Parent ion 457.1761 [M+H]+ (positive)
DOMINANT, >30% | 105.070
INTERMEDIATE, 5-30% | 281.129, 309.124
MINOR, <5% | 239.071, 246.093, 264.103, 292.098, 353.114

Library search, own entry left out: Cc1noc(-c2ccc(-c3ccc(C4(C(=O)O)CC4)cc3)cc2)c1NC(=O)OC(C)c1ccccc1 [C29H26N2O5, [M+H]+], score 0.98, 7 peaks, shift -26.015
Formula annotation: C27H24N2O5
Fragment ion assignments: 309.124 C18H17N2O3+, 281.129 C17H17N2O2+, 105.070 C8H9+
Which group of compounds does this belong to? Benzenoids > Benzene and substituted derivatives > Biphenyls and derivatives
Detected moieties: carboxylic acid, carbamate, benzene ring
Structure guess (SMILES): Cc1noc(-c2ccc(-c3ccc(CC(=O)O)cc3)cc2)c1NC(=O)OC(C)c1ccccc1
Which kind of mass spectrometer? Orbitrap ID-X
Which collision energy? NCE 20%
